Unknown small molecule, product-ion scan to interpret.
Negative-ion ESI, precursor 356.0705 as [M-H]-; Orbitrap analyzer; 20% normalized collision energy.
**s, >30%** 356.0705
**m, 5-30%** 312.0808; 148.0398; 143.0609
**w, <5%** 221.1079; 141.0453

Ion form [M-H]-; neutral M computed as 356.0705 + 1.0073 = 357.0778.
Accurate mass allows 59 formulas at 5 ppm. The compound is C17H15N3O4S (-1.5 ppm, 12 rings plus double bonds).
Annotated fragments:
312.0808 C16H14N3O2S-, loss of carbon dioxide (CO2)
148.0398 C8H6NO2-, loss of C9H8N2O2S
143.0609 C9H7N2-, loss of C8H7NO4S
141.0453 C9H5N2-, loss of C8H9NO4S
Formula C17H15N3O4S - structure Cc1cc(NS(=O)(=O)c2cnn(-c3ccccc3)c2)cc(C(=O)O)c1.
Be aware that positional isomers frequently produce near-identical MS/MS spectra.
